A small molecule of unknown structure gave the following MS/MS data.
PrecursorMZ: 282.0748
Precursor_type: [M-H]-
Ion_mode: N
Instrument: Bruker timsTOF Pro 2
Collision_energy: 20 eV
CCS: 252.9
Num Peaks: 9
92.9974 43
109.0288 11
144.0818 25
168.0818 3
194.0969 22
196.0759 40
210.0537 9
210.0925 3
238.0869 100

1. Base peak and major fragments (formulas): 238.0869 C15H12NO2-, 210.0925 C14H12NO-, 210.0537 C13H8NO2-, 196.0759 C13H10NO-, 194.0969 C14H12N-, 168.0818 C12H10N-, 144.0818 C10H10N-, 92.9974 C5HO2-
2. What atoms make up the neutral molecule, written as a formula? C16H13NO4
3. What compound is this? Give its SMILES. OC(=O)c1ccc(C(=O)N2CC3(CC3)c3ccccc32)o1
